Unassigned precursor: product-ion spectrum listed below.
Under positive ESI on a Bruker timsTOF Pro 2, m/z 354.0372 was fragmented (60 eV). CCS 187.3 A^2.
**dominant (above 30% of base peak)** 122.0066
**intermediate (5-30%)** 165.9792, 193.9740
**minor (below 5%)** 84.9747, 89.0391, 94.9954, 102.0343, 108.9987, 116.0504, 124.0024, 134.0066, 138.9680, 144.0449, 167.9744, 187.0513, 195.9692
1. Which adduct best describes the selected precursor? [M+H]+
2. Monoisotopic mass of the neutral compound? 353.0293
3. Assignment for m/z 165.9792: C7H4NS2+
4. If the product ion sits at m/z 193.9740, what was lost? C9H8N2O
5. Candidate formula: C17H11N3O2S2
6. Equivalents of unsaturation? 14
7. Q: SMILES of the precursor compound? O=C(Nc1cccc(-c2ncco2)c1)c1csc(-c2cccs2)n1
